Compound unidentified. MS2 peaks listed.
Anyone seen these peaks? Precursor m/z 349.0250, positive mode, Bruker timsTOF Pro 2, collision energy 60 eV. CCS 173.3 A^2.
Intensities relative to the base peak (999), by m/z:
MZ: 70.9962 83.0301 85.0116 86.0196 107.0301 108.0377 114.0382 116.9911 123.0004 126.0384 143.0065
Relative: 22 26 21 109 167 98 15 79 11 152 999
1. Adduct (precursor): [M+H]+
2. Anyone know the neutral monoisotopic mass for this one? 348.0169
3. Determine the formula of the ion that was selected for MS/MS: C13H15ClFN2O2S2+
4. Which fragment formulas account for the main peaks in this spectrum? 143.0065 C7H5ClF+, 108.0377 C7H5F+, 107.0301 C7H4F+
5. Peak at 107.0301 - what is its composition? C7H4F+
6. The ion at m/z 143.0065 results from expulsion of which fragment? C6H10N2O2S2
7. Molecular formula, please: C13H14ClFN2O2S2
8. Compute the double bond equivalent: 7
9. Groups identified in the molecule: sulfonamide, benzene ring, thiazole, aryl fluoride, aryl chloride
10. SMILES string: Cc1nc(CNS(=O)(=O)Cc2ccc(F)c(Cl)c2)sc1C
11. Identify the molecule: 1-(3-chloro-4-fluorophenyl)-N-[(4,5-dimethyl-1,3-thiazol-2-yl)methyl]methanesulfonamide
